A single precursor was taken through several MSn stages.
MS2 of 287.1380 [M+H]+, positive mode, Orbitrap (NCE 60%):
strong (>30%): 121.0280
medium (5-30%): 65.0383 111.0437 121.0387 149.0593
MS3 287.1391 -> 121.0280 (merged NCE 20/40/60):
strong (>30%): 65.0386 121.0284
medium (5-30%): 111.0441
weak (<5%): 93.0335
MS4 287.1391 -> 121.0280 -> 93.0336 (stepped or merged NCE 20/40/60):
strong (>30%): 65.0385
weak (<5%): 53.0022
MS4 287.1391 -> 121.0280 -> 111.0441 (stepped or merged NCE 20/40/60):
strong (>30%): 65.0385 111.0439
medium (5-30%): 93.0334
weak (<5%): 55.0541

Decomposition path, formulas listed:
C16H19N2O3+ -(C9H14N2O)-> C7H5O2+ -(CO)-> C6H5O+
Question: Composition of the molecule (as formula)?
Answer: C16H18N2O3
Question: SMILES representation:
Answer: c1(OCC)ccc(C(=O)Nc2c(C)ccn(C)c2=O)cc1
